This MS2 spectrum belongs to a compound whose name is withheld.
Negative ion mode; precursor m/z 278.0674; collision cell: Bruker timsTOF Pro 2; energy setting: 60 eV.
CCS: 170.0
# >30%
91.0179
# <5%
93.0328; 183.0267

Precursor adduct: [M-H]-
What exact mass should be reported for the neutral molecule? 279.0743
PRECURSOR_FORMULA: C13H12NO6-
Fragment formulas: 91.0179 C6H3O-
Which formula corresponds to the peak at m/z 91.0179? C6H3O-
Assign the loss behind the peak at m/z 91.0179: C7H9NO5
Neutral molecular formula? C13H13NO6
Anyone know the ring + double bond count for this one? 8
Anyone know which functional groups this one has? carboxylic acid; amide; benzene ring; morpholine
Predicted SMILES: O=C(O)C1CN(C(=O)c2cccc3c2OCO3)CCO1
Compound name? 4-(1,3-dioxaindane-4-carbonyl)morpholine-2-carboxylic acid
